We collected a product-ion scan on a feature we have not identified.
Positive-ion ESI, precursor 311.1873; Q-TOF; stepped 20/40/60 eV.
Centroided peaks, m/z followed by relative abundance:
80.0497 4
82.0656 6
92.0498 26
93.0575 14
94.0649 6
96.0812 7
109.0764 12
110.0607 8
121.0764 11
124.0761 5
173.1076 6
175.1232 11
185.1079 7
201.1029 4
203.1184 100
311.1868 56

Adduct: [M+H]+
Neutral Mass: 310.1794
Precursor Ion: C18H23N4O+
Fragments: 203.1184 C12H15N2O+; 121.0764 C7H9N2+; 109.0764 C6H9N2+; 93.0575 C6H7N+; 92.0498 C6H6N+
Formula: C18H22N4O
Rdbe: 10
Groups: amide, tertiary amine, pyridine, piperidine
Smiles: C1(C(=O)Nc2cccc(C)n2)CCN(Cc2ccccn2)CC1
